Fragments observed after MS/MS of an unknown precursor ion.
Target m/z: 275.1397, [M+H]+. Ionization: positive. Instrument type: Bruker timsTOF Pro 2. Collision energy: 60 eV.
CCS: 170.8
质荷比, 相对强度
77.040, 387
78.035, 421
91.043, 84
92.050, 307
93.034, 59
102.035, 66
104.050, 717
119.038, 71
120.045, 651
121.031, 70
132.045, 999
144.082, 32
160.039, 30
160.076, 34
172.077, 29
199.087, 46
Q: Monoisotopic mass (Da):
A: 274.1317
Q: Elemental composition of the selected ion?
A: C15H19N2O3+
Q: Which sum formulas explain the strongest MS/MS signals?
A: 132.045 C8H6NO+; 120.045 C7H6NO+; 104.050 C7H6N+; 78.035 C5H4N+; 77.040 C6H5+
Q: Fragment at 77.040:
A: C6H5+
Q: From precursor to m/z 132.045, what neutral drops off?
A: C7H13NO2
Q: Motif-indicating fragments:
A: 77.040 = phenyl
Q: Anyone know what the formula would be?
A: C15H18N2O3
Q: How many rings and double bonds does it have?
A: 8
Q: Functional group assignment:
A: amide, methoxy, benzene ring
Q: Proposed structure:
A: COCC(=O)Nc1ccc(-c2ncc(C(C)C)o2)cc1
Q: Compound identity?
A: 2-methoxy-N-{4-[5-(propan-2-yl)-1,3-oxazol-2-yl]phenyl}acetamide
